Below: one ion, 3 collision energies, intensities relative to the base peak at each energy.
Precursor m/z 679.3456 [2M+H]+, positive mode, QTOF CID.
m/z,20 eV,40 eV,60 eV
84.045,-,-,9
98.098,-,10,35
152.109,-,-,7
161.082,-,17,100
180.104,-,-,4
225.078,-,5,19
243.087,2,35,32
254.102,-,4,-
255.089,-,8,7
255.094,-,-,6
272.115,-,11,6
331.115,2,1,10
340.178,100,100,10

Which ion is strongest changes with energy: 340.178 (C18H22N5O2+) at the low end, 161.082 (C8H9N4+) at the high end.
fragments	340.178 C18H22N5O2+, 272.115 C13H14N5O2+, 243.087 C12H11N4O2+, 225.078 C12H9N4O+, 161.082 C8H9N4+, 98.098 C6H12N+
formula	C18H21N5O2
smiles	O=C(Nc1ccccc1-c1nnc[nH]1)C1CC(=O)N(C2CCCC2)C1
